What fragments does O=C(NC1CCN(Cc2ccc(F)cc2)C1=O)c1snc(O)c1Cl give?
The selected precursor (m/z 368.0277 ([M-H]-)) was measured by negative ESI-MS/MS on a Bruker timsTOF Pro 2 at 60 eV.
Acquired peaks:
Strong (30-100%) | 73.9703,90.9416,110.0067,132.9391 [C3ClNOS-]
Medium (5-30%) | 95.0302 [C6H4F-],133.9465 [C3HClNOS-],152.0048,201.0823
Weak (0-5%) | 72.9712,122.9991,123.9854,151.0052,166.9923 [C6H3N2O2S-]
